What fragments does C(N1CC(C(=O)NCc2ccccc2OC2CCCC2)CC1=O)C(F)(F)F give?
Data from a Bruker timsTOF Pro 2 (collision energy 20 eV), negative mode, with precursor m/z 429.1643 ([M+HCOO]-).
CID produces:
# +++ (>30%)
272.1293 [C16H18NO3-]; 383.1579 [C19H22F3N2O3-]
# ++ (5-30%)
315.0956; 363.1524 [C19H21F2N2O3-]
Ion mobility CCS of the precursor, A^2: 198.6
